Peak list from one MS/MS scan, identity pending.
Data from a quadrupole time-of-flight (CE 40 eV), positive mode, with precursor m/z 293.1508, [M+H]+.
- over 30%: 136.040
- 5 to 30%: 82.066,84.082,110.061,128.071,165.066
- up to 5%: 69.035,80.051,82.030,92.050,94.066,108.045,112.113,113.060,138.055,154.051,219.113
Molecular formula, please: C15H20N2O4. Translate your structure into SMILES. CCOC(=O)C1CCN(C(=O)c2cc(C3CC3)on2)CC1.
